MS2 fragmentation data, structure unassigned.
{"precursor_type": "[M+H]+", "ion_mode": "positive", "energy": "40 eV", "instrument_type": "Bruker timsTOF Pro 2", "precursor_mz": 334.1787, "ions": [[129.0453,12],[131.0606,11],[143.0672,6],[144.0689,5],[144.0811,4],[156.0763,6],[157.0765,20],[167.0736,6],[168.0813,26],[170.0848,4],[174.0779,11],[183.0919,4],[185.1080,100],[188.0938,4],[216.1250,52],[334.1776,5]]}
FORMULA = C18H19N7
GROUPS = aniline nitrogen, nitrile, benzene ring, piperidine, pyrazole, pyrimidine
SMILES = Cn1ncc2c(NC3CCCN(c4ccccc4C#N)C3)ncnc21
